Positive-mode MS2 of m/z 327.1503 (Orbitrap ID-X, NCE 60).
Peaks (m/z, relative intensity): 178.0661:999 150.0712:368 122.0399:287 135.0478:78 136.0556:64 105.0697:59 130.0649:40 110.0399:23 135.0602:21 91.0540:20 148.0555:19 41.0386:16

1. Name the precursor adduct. [M+H]+
2. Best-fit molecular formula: C19H19FN2O2
3. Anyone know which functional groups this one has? amide, lactam, benzene ring, aryl fluoride
4. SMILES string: C1(=O)CC(NC(=O)CCc2ccccc2)CN1c1ccc(F)cc1
